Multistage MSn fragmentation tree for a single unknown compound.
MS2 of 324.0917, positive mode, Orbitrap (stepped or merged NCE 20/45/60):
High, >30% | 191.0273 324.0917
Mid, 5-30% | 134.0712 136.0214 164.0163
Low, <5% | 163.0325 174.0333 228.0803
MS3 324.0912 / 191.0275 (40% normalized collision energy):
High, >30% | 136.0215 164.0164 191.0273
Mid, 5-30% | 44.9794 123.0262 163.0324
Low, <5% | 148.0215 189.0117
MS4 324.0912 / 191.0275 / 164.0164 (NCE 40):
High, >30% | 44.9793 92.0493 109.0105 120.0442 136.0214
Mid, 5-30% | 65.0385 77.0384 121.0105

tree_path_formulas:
C16H14N5OS+, minus C7H7N3 gives C9H7N2OS+, minus CHN gives C8H6NOS+
ADDUCT: [M+H]+
FORMULA: C16H13N5OS
SMILES: Cc1cn2nc(C(=O)Nc3nc4c(C)cccc4s3)ccc2n1
